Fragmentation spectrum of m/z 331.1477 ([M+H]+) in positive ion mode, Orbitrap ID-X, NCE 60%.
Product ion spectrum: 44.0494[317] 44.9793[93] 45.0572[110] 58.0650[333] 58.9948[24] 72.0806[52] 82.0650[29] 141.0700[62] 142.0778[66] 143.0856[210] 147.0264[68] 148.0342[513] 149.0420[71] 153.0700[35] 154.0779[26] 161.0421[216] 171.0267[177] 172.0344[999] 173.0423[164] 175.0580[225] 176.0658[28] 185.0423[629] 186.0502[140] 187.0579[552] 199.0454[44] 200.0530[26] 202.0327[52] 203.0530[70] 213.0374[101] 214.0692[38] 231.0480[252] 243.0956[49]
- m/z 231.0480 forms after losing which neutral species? C5H12N2
- Predicted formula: C18H22N2O2S
- Structural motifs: ester, tertiary amine, nitrile, benzene ring, thiophene
- SMILES: CCOC(=O)C(C#N)(CCN(C)C)c1csc2ccc(C)cc12
